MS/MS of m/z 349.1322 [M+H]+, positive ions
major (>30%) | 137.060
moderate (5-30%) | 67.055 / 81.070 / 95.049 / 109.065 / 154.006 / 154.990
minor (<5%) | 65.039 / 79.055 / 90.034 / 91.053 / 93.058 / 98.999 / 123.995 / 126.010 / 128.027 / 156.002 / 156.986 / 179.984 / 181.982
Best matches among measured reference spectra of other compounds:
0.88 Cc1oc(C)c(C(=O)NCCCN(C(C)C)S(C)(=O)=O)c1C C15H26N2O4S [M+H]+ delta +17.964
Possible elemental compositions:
C18H21ClN2O3 (+2.5 ppm), C16H18ClFN6 (-4.7 ppm), C12H21F4N2O3P (+6.7 ppm); 90 CHNOPSFCl formulas within 10 ppm
Which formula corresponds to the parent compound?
C18H21ClN2O3
Annotate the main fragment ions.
179.984 C8H3ClNO2+; 154.006 C7H5ClNO+; 137.060 C8H9O2+; 109.065 C7H9O+; 95.049 C6H7O+; 81.070 C6H9+; 79.055 C6H7+; 67.055 C5H7+
Structure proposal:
CCCNC(=O)c1ccc(NC(=O)c2c(C)oc(C)c2C)cc1Cl
Instrument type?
Bruker timsTOF Pro 2
CE:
60 eV
CCS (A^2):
190.8
